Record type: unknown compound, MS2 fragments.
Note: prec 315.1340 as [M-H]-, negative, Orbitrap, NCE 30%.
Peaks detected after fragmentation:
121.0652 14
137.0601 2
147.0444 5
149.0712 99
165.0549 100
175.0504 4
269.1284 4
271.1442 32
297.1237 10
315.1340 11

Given [M-H]-, one obtains M = 315.1340 + 1.0073 = 316.1413 Da.
5 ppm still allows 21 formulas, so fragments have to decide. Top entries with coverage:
C11H21N6O3P 0.0 ppm, 83%
C10H17FN8O3 +1.6 ppm, 83%
C17H20N2O4 -3.3 ppm, 96%
The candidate C17H20N2O4 wins on explained fragment intensity; error -3.3 ppm, RDBE 9.
My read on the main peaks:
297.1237 C17H17N2O3-, loss of water (H2O)
271.1442 C16H19N2O2-, loss of carbon dioxide (CO2)
165.0549 C9H9O3-, loss of C8H10N2O
149.0712 C8H9N2O-, loss of C9H10O3
121.0652 C8H9O-, loss of C9H10N2O3
Product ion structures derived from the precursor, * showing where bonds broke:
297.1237 *C(=O)C1CC=C(C)CC1C(=O)Nc1ccc(NC(C)=O)cc1
271.1442 *C1CC=C(C)CC1C(=O)Nc1ccc(NC(C)=O)cc1
165.0549 *C(=O)C1CC(C)=CCC1C(=O)O
149.0712 *Nc1ccc(NC(C)=O)cc1
Identification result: 6-[(4-acetamidophenyl)carbamoyl]-4-methylcyclohex-3-ene-1-carboxylic acid (C17H20N2O4) with SMILES CC(=O)Nc1ccc(NC(=O)C2CC(C)=CCC2C(=O)O)cc1.
